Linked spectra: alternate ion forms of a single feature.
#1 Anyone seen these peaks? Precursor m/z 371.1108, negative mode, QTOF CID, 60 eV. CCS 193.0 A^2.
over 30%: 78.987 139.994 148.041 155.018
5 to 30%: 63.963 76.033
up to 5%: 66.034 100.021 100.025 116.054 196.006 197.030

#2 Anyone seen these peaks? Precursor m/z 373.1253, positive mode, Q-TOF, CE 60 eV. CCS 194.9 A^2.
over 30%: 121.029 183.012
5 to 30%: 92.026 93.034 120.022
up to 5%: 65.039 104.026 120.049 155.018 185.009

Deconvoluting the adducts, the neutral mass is 372.1181 from 371.1108 as [M-H]-; 372.1180 from 373.1253 as [M+H]+.
1. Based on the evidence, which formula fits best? C16H24N2O4S2
2. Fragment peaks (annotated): from the [M-H]- precursor, 155.018 C7H7O2S-; 139.994 C6H4O2S-; 78.987 CH3O2S-; 76.033 C6H4-; 63.963 O2S-
3. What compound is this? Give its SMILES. S(C)(=O)(=O)c1ccc(C(=O)NCC(C)(C)N2CCS(=O)CC2)cc1
